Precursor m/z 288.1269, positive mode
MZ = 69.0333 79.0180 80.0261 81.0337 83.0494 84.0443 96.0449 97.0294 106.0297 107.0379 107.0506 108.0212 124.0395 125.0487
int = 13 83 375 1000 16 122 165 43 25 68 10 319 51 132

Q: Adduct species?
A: [M+H]+
Q: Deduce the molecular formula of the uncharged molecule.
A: C13H21NO4S
Q: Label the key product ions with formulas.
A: 108.0212 C6H4O2+, 84.0443 C4H6NO+, 81.0337 C5H5O+, 80.0261 C5H4O+, 79.0180 C5H3O+
Q: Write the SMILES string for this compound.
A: CC(C)N(C(=O)c1ccc(CS(C)(=O)=O)o1)C(C)C
Q: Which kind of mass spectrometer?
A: Bruker timsTOF Pro 2
Q: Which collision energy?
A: 60 eV
Q: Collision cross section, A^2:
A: 165.4
